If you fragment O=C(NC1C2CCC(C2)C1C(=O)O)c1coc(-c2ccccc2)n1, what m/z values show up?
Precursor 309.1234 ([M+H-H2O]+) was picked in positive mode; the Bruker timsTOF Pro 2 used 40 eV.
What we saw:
65.039 6 C5H5+
77.039 6 C6H5+
91.055 9 C7H7+
93.034 90 C6H5O+
93.071 9 C7H9+
116.050 12 C8H6N+
121.066 100 C8H9O+
144.045 5 C9H6NO+
171.055 2 C10H7N2O+
172.040 18 C10H6NO2+
CCS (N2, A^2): 172.9
